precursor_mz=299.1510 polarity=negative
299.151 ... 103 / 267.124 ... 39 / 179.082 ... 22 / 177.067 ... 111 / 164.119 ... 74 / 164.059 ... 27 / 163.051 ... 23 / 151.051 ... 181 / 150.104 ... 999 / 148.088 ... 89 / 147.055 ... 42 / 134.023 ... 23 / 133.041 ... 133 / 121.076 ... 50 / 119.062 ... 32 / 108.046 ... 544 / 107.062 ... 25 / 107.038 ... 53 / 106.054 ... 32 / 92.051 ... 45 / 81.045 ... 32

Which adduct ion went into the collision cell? [M-H]-. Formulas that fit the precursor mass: C12H25FO7 (-0.5 ppm), C16H20N4O2 (-1.2 ppm), C13H26F2O3S (+4.0 ppm); 26 CHNOPSFCl formulas within 10 ppm. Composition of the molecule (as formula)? C16H20N4O2. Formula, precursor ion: C16H19N4O2-. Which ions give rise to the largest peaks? 151.051 C7H7N2O2-; 150.104 C8H12N3-; 108.046 C6H6NO-. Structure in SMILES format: c1cc(C(=O)N2CCCC(c3ncc[nH]3)C2)c(OC)nc1C. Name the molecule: 3-[3-(1H-imidazol-2-yl)piperidine-1-carbonyl]-2-methoxy-6-methylpyridine. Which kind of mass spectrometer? Bruker timsTOF Pro 2. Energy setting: 40 eV. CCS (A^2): 174.8.
